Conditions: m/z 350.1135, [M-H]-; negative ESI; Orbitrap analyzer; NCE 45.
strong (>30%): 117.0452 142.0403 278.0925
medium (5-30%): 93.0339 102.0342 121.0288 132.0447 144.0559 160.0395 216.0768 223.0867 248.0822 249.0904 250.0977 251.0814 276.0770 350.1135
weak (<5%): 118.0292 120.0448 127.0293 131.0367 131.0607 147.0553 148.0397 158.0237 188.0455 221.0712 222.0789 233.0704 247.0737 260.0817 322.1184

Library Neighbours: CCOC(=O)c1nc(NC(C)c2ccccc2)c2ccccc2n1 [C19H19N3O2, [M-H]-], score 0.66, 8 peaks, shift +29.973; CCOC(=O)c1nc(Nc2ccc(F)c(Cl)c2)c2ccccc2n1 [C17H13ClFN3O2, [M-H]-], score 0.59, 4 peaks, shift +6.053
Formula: C19H17N3O4
Precursor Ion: C19H16N3O4-
Fragments: 278.0925 C16H12N3O2-, 144.0559 C8H6N3-, 142.0403 C8H4N3-
Smiles: CCOC(=O)c1nc(NCc2ccc3c(c2)OCO3)c2ccccc2n1
Name: ETHYL 4-{[(2H-1,3-BENZODIOXOL-5-YL)METHYL]AMINO}QUINAZOLINE-2-CARBOXYLATE
